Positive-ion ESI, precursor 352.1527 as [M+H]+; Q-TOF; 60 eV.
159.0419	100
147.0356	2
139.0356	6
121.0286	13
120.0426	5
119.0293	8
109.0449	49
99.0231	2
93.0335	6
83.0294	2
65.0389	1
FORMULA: C19H20F3NO2
GROUPS: amide, benzene ring, trifluoromethyl
SMILES: CC(C)OCc1ccc(C(=O)NCc2cccc(C(F)(F)F)c2)cc1
NAME: 4-[(propan-2-yloxy)methyl]-N-{[3-(trifluoromethyl)phenyl]methyl}benzamide
